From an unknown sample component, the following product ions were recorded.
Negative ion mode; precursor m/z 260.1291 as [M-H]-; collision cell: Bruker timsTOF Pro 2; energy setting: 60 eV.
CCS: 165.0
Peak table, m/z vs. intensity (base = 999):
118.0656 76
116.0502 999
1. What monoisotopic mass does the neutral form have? 261.1365
2. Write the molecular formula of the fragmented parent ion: C15H18NO3-
3. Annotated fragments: 118.0656 C8H8N-, 116.0502 C8H6N-
4. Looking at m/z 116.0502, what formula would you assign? C8H6N-
5. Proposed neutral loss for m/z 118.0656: C7H10O3
6. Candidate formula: C15H19NO3
7. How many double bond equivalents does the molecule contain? 7
8. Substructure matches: carboxylic acid; amide; benzene ring
9. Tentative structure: CC(C)(CC(=O)O)CC(=O)N1CCc2ccccc21
